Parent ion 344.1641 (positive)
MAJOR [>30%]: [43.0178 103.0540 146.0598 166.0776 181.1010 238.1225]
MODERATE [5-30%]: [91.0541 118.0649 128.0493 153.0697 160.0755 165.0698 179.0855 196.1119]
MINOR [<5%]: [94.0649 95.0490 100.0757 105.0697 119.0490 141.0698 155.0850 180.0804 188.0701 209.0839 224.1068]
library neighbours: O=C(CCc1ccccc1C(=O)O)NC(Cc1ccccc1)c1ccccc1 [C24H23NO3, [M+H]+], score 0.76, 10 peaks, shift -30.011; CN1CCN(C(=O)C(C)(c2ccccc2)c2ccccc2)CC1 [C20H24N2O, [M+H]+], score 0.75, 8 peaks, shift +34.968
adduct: [M+H]+
formula: C23H21NO2
fragments: 238.1225 C16H16NO+, 181.1010 C14H13+, 166.0776 C13H10+, 146.0598 C9H8NO+, 103.0540 C8H7+
smiles: CC(=O)c1cccc(NC(=O)C(C)(c2ccccc2)c2ccccc2)c1
instrument: Orbitrap ID-X
collision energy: NCE 60%
